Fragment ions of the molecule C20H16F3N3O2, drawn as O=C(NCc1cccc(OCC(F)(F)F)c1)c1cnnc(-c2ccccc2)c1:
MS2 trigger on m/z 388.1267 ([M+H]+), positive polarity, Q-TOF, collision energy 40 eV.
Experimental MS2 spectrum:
big peaks (30-100%): 388.128 [C20H17F3N3O2+], 185.072, 157.077, 189.053 [C9H8F3O+], 156.069 | mid-size peaks (5-30%): 234.116, 262.111, 233.108
